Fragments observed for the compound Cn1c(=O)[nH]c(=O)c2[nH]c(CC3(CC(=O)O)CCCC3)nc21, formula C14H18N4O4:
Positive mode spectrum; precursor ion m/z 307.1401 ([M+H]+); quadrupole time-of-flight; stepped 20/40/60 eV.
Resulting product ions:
- low: 135.0669 [C6H7N4+], 136.0509, 137.0585, 138.0667
- mid: 79.0542 [C6H7+], 81.0699 [C6H9+], 109.0649 [C7H9O+], 179.0569 [C7H7N4O2+], 181.0721 [C7H9N4O2+], 204.1132, 218.1294, 247.1192 [C12H15N4O2+], 261.1344 [C13H17N4O2+], 307.1411 [C14H19N4O4+]
- high: 289.1301 [C14H17N4O3+]
